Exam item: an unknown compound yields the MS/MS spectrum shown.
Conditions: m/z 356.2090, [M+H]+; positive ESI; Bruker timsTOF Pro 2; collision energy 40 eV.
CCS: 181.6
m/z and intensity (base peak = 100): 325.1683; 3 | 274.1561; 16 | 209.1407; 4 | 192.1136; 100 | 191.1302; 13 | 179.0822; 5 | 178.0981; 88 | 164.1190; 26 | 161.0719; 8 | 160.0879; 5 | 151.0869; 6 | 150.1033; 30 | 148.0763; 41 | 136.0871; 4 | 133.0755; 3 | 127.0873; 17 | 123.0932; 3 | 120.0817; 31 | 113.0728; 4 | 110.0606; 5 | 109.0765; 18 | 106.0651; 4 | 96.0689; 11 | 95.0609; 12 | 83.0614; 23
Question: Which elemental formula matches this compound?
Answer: C19H25N5O2
Question: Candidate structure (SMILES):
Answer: C(=O)(CCc1cncc(C)c1)NC1CCC(=O)N(C)C1c1nccn1C
